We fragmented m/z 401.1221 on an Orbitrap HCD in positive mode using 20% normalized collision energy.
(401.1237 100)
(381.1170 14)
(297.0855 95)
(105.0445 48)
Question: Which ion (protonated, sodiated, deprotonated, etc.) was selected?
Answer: [M+H]+
Question: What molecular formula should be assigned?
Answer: C20H15F3N4O2
Question: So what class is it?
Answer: Trifluoromethylbenzenes
Question: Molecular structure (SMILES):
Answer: CC(=O)C1=C(C)N(c2cccc(C(F)(F)F)c2)C(=O)NC1c1ccc(C#N)nc1
